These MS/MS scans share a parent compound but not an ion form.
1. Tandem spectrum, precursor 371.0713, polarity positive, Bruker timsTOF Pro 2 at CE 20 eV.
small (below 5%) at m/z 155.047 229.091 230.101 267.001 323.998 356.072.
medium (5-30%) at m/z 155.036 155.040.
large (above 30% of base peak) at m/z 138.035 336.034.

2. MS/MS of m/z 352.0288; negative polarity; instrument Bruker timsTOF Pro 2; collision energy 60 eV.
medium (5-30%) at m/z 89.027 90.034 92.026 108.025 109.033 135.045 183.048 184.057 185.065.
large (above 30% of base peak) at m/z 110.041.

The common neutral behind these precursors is 353.0375 from 371.0713 as [M+NH4]+, 353.0361 from 352.0288 as [M-H]-.
formula	C15H12FNO6S
fragments	from the [M+NH4]+ precursor, 336.034 C15H11FNO5S+; 138.035 C7H5FNO+
smiles	COC(=O)c1cccc(S(=O)(=O)Nc2ccc(F)c(C(=O)O)c2)c1
name	2-fluoro-5-[3-(methoxycarbonyl)benzenesulfonamido]benzoic acid
